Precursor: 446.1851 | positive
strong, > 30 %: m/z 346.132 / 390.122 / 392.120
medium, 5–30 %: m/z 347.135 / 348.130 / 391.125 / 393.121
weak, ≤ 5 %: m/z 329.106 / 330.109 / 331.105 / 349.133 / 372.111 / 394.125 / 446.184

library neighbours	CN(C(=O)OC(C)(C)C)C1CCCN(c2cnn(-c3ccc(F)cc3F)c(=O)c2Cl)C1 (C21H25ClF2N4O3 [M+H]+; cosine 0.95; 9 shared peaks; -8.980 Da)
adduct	[M+H]+
neutral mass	445.1768
formula	C23H28ClN3O4
precursor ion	C23H29ClN3O4+
fragments	390.122 C19H21ClN3O4+, 346.132 C18H21ClN3O2+, 329.106 C18H18ClN2O2+
smiles	CC(C)(C)OC(=O)NC1CCCC2CN(C(=O)c3ncoc3-c3ccccc3Cl)CC21
instrument	Bruker timsTOF Pro 2
collision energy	20 eV
ccs	199.4
